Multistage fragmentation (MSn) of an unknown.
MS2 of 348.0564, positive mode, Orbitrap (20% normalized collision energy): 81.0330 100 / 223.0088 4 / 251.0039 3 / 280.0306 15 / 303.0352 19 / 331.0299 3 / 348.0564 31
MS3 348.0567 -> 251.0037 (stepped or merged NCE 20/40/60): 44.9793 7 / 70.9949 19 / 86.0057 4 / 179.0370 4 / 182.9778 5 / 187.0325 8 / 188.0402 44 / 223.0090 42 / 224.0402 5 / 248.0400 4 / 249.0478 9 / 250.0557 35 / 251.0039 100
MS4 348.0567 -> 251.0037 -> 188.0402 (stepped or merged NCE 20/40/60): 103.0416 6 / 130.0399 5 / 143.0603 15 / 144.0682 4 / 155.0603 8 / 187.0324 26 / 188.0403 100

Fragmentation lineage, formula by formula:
C16H15ClN3O2S+ -(C5H7NO)-> C11H8ClN2OS+ -(CClO)-> C10H8N2S+
ADDUCT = [M+H]+
FORMULA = C16H14ClN3O2S
SMILES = O=C(Cc1csc(Nc2cccc(Cl)c2)n1)NCc1ccco1
